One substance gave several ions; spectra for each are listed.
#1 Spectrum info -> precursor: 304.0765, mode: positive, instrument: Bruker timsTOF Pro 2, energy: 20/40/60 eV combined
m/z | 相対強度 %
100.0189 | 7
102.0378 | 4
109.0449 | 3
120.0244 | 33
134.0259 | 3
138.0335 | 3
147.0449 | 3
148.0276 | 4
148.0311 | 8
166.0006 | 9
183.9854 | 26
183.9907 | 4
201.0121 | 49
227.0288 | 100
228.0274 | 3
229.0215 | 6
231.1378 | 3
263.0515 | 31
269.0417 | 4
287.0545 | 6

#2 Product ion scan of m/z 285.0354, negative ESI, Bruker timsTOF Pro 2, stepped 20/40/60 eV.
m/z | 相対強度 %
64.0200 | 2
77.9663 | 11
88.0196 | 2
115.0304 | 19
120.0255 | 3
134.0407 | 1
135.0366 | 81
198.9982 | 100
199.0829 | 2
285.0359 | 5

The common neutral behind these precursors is 286.0427 from 304.0765 as [M+NH4]+; 286.0427 from 285.0354 as [M-H]-.
Formula	C11H11FN2O4S
Fragments	from the [M-H]- precursor, 198.9982 C7H4FN2O2S-, 77.9663 NO2S-
Smiles	CC(CC(=O)O)NS(=O)(=O)c1cccc(F)c1C#N
Name	(3R)-3-(2-cyano-3-fluorobenzenesulfonamido)butanoic acid
